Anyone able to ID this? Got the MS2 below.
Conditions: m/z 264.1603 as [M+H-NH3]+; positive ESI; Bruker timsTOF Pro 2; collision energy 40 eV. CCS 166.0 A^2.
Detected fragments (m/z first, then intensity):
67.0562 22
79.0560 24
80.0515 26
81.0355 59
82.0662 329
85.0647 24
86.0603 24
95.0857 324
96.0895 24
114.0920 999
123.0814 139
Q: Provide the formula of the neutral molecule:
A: C15H24N2O3
Q: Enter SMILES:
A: COCC1(C(N)=O)CCCN1C(=O)CC1=CCCCC1
